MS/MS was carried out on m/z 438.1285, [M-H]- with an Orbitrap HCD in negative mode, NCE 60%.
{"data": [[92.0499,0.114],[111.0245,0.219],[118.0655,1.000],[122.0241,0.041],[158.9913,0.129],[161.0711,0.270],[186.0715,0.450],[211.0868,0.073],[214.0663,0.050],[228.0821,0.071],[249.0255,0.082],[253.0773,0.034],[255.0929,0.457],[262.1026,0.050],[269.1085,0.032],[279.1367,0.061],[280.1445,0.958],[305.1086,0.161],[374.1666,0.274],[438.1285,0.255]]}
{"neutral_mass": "439.1366", "formula": "C23H22FN3O3S", "precursor_ion": "C23H21FN3O3S-", "smiles": "O=C(c1cccc(NS(=O)(=O)c2cccc(F)c2)c1)N1CCN(c2ccccc2)CC1"}
